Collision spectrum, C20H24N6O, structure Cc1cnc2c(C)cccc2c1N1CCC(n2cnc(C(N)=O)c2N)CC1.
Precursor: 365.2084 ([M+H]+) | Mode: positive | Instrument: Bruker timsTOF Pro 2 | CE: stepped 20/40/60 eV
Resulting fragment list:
<peaks>
170.085, 426
183.092, 149
185.108, 632
197.108, 532
224.131, 154
239.155, 1000
348.183, 866
365.210, 828
</peaks>
Ion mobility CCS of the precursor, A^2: 194.4
